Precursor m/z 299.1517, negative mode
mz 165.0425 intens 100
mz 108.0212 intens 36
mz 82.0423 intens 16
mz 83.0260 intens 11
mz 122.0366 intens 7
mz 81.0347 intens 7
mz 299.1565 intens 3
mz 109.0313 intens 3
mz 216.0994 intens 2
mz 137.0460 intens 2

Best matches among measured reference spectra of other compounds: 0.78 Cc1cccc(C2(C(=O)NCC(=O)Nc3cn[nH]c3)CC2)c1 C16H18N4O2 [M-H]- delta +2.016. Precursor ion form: [M-H]-. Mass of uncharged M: 300.1586. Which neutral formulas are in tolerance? C16H20N4O2 (+1.2 ppm), C10H26Cl2N6 (-2.1 ppm), C16H28OS2 (+2.7 ppm), C10H22F2N4O4 (-6.4 ppm), C10H25ClN4O4 (+8.5 ppm); 25 CHNOPSFCl formulas within 10 ppm. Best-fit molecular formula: C16H20N4O2. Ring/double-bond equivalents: 9. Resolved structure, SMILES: Cc1ccc(C(C)(C)C(=O)NCC(=O)Nc2cn[nH]c2)cc1. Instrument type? Bruker timsTOF Pro 2. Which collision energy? 40 eV. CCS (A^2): 179.6.
